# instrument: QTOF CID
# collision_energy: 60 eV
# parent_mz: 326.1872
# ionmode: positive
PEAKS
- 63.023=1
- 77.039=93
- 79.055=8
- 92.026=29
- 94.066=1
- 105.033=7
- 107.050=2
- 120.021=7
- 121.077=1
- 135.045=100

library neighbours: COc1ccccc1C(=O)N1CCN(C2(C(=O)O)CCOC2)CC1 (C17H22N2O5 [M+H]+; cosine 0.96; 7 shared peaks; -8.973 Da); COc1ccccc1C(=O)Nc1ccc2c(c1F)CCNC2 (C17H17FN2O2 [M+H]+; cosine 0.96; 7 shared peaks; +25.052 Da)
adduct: [M+H]+
formula: C19H23N3O2
fragments: 135.045 C8H7O2+, 105.033 C7H5O+, 79.055 C6H7+, 77.039 C6H5+
smiles: COc1ccccc1C(=O)N(Cc1cccnc1)CC1CCNC1
